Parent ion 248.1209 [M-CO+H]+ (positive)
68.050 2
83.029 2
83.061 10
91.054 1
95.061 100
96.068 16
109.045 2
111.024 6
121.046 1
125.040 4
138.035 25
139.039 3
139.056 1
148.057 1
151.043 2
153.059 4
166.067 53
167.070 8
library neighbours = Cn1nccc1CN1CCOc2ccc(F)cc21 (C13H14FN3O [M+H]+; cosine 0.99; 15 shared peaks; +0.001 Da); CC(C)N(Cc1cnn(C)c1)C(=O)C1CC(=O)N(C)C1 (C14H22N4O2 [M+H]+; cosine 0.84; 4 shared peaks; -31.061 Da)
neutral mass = 275.1092
candidate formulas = C14H17N3OS (-2.5 ppm), C16H18ClNO (+3.1 ppm), C13H22ClNOS (-9.2 ppm); 24 CHNOPSFCl formulas within 10 ppm
formula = C14H17N3OS
precursor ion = C13H18N3S+
groups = amide; thiophene; imidazole
smiles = Cc1cn2c(n1)CCC(NC(=O)Cc1cccs1)C2
instrument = Bruker timsTOF Pro 2
collision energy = 40 eV
ccs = 156.4
